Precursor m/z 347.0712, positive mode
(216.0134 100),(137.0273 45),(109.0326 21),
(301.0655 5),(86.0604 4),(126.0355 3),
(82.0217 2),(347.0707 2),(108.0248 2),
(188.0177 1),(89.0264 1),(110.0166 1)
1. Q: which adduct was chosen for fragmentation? [M+H]+
2. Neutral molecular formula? C13H15FN2O6S
3. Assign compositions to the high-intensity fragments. 301.0655 C12H14FN2O4S+, 216.0134 C8H7FNO3S+, 86.0604 C4H8NO+
4. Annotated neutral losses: CH2O2 (formic acid (or H2O + CO)) to 301.0655
5. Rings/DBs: 7
6. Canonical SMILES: O1CCN(C(=O)c2ccc(F)c(NS(C)(=O)=O)c2)C(C(=O)O)C1
7. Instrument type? Bruker timsTOF Pro 2
8. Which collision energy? stepped 20/40/60 eV
9. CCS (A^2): 174.3
